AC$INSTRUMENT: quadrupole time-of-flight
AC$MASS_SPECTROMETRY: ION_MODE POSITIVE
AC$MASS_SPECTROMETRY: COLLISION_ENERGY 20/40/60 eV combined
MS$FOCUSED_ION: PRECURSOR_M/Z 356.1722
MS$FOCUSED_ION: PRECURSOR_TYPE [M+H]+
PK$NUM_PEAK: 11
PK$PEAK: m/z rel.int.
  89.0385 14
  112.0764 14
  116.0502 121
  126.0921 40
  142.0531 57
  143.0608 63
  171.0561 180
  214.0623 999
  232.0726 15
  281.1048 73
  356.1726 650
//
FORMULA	C18H21N5O3
GROUPS	amide; tertiary amine; benzene ring; morpholine; pyrrolidine; pyrazole
SMILES	CN1CCOC2CN(C(=O)c3cc(C(N)=O)n(-c4ccccc4)n3)CC21
